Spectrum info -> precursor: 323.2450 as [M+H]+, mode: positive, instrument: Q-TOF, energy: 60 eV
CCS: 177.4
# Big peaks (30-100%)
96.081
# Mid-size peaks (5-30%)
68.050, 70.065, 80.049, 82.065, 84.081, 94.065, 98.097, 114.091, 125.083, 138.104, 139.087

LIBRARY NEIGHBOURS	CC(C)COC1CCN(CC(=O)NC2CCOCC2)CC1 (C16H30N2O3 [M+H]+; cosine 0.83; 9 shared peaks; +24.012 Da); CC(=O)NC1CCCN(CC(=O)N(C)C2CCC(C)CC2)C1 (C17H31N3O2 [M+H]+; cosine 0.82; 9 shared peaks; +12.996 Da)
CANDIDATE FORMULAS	C17H30N4O2 (+2.6 ppm), C10H27FN10O (+7.4 ppm), C14H34N4O2S (-7.8 ppm), C12H28F2N8 (-8.6 ppm), C22H30N2 (-9.9 ppm); 11 CHNOPSFCl formulas within 10 ppm
FORMULA	C17H30N4O2
FRAGMENTS	139.087 C7H11N2O+; 114.091 C6H12NO+; 98.097 C6H12N+; 96.081 C6H10N+; 84.081 C5H10N+
DIAGNOSTIC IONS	70.065 = pyrrolinium (proline/pyrrolidine immonium)
RDBE	5
SMILES	CC(C)Cc1noc(CN2CCCC2CN2CCCC2CO)n1
